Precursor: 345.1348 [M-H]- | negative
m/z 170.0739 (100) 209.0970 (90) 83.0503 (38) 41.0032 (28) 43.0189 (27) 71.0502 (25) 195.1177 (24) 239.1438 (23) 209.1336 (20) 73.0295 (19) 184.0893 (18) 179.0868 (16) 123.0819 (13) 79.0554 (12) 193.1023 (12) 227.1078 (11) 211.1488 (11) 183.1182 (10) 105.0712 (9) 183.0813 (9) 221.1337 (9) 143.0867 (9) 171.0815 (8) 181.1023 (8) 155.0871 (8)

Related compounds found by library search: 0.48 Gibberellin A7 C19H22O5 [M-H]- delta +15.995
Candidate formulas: C15H19ClN8 (-0.1 ppm), C11H24ClFN4O5 (+0.4 ppm), C19H22O6 (+1.3 ppm); 36 CHNOPSFCl formulas within 5 ppm
Empirical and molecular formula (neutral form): C19H22O6
Peak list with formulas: 209.0970 C15H13O-; 170.0739 C12H10O-; 83.0503 C5H7O-
Pathway/superclass/class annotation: Terpenoids; Diterpenoids; Gibberellins
Give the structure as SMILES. C=C1CC23CC1C(O)CC2C12C=CC(O)C(C)(C(=O)O1)C2C3C(=O)O
Identity: Gibberellin A30
MS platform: Orbitrap ID-X
Collision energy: NCE 60%
